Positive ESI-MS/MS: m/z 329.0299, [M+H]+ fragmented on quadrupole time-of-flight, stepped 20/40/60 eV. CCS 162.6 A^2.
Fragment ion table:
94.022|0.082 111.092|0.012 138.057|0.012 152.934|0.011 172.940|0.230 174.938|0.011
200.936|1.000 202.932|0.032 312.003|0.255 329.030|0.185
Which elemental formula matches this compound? C13H14BrFN2O2. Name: (3S,4S)-1-(3-bromo-2-fluorobenzoyl)-4-methylpyrrolidine-3-carboxamide. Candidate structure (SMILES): CC1CN(C(=O)c2cccc(Br)c2F)CC1C(N)=O.
